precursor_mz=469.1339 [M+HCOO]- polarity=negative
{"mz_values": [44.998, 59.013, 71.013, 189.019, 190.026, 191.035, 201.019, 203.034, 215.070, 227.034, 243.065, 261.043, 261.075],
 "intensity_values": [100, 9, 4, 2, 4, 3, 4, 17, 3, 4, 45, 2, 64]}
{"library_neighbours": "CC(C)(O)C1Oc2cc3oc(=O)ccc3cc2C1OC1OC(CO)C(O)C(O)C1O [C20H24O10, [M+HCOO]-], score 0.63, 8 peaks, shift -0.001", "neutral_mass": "424.1369", "candidate_formulas": "C12H27F2N4O6PS (0.0 ppm), C20H24O10 (-2.9 ppm), C16H25F5O5S (+3.3 ppm); 118 CHNOPSFCl formulas within 5 ppm", "formula": "C20H24O10", "fragments": "261.075 C14H13O5-, 243.065 C14H11O4-, 203.034 C11H7O4-, 59.013 C2H3O2-, 44.998 CHO2-", "np_class": "Shikimates and Phenylpropanoids / Coumarins", "smiles": "CC(C)(O)C1Cc2cc3ccc(=O)oc3c(OC3OC(CO)C(O)C(O)C3O)c2O1", "name": "Rutarin", "instrument": "Orbitrap ID-X", "collision_energy": "NCE 60%"}
